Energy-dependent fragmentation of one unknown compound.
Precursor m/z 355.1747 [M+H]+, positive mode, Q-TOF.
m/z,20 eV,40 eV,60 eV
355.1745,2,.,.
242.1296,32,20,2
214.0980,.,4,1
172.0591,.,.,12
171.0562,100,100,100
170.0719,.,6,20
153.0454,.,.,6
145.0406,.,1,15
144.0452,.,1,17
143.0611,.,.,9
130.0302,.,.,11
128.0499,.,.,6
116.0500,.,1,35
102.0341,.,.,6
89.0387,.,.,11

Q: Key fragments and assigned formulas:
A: 242.1296 C14H16N3O+, 171.0562 C10H7N2O+, 144.0452 C9H6NO+, 116.0500 C8H6N+, 89.0387 C7H5+
Q: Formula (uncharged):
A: C17H21F3N4O
Q: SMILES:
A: CCN(CCN(C)CC(F)(F)F)C(=O)c1ccccc1-n1cccn1
